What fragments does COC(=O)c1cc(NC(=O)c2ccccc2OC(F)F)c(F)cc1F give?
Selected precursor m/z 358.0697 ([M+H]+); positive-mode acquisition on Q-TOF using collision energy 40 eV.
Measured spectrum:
> 30 % | 121.029 [C7H5O2+]
5–30 % | 93.034 [C6H5O+]; 198.037; 218.043
≤ 5 % | 171.026 [C8H5F2O2+]; 202.047 [C12H6F2N+]; 258.036 [C14H6F2NO2+]
Ion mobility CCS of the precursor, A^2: 175.6
